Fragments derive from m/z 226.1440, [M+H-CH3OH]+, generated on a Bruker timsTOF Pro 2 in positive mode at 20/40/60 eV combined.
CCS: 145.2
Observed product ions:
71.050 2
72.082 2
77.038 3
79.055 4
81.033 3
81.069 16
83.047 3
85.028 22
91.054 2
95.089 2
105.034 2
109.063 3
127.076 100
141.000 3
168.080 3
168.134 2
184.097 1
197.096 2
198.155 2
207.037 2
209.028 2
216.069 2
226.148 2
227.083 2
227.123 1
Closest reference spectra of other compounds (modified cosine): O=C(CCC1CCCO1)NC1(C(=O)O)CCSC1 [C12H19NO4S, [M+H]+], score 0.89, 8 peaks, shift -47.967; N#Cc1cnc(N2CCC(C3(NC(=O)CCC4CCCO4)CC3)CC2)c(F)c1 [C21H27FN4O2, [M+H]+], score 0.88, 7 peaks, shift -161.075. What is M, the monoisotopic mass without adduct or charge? 257.1627. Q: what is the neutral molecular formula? C13H23NO4. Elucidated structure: COC(=O)CN(C(=O)CCC1CCCO1)C(C)C.
